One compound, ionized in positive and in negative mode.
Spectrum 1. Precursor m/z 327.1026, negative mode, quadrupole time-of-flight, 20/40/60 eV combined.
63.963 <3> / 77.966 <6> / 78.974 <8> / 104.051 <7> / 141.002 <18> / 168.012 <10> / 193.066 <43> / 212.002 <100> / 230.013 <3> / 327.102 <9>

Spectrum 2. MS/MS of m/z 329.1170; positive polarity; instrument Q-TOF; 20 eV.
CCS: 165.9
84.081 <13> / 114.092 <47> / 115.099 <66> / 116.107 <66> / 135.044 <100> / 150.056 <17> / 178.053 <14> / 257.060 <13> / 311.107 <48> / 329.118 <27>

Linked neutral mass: 328.1099 from 327.1026 as [M-H]-; 328.1097 from 329.1170 as [M+H]+
1. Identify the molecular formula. C14H20N2O5S
2. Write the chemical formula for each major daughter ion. from the [M-H]- precursor, 212.002 C8H6NO4S-; 168.012 C7H6NO2S-; 104.051 C7H6N-; 78.974 HNO2S-; 77.966 NO2S-
3. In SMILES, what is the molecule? CC1(C)CN(S(=O)(=O)NCc2cccc(C(=O)O)c2)CCO1
